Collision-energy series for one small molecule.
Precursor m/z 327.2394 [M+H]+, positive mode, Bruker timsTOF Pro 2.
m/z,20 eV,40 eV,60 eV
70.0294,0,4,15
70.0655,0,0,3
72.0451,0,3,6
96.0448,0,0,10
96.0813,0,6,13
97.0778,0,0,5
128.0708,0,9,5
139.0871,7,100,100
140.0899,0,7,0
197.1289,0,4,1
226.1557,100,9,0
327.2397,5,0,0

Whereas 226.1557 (C11H20N3O2+) is the most intense fragment under gentle conditions, 139.0871 (C7H11N2O+) prevails under harsh ones.
- Main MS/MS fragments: 226.1557 C11H20N3O2+, 139.0871 C7H11N2O+, 96.0813 C6H10N+, 70.0294 C3H4NO+
- Anyone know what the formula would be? C16H30N4O3
- What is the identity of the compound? (3R)-3-methyl-N-{1-[(propylcarbamoyl)methyl]piperidin-4-yl}morpholine-4-carboxamide
- Elucidated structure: C1CN(CC(=O)NCCC)CCC1NC(=O)N1CCOCC1C
